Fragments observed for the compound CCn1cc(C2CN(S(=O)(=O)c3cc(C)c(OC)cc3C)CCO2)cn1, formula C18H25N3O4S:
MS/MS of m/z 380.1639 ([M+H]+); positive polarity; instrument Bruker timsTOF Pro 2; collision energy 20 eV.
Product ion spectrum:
MZ = [97.0766, 135.0810, 150.1034, 164.1190, 180.1138, 181.1216, 183.0479, 199.0432, 242.0848, 284.0954, 380.1644]
i = [4, 6, 3, 15, 15, 89, 2, 22, 4, 4, 100]
ion = ["C5H9N2+", "C9H11O+", "C8H12N3+", "C9H14N3+", "C9H14N3O+", "", "C9H11O2S+", "C9H11O3S+", "C11H16NO3S+", "C13H18NO4S+", "C18H26N3O4S+"]
Collision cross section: 192.0
